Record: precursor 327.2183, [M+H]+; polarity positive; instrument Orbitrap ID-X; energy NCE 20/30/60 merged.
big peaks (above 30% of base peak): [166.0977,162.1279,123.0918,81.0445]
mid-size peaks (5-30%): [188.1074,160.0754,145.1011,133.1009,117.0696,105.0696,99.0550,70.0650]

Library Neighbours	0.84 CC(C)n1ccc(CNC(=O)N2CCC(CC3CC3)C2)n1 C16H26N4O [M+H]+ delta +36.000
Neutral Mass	326.2107
Formula	C19H26N4O
Fragments	188.1074 C12H14NO+; 166.0977 C8H12N3O+; 162.1279 C11H16N+; 160.0754 C10H10NO+; 145.1011 C11H13+; 123.0918 C7H11N2+; 99.0550 C4H7N2O+; 81.0445 C4H5N2+
Rdbe	9
Smiles	CCc1ccc2c(c1)CCN(C(=O)NCc1ccn(C(C)C)n1)C2
